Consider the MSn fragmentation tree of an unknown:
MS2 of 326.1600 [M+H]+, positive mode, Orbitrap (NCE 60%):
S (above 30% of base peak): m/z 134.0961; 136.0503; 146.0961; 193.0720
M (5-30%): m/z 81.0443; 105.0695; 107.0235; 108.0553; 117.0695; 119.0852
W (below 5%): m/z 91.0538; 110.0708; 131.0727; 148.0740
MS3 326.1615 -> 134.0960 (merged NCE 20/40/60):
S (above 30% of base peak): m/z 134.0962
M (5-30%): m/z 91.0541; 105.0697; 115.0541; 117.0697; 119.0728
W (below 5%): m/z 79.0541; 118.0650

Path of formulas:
C17H20N5O2+ -(C8H8N4O2)-> C9H12N+
Formula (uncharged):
C17H19N5O2
Propose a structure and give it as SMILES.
O=c1c2[nH]c(CN3CCc4ccccc4C3)nc2n(C)c(=O)n1C
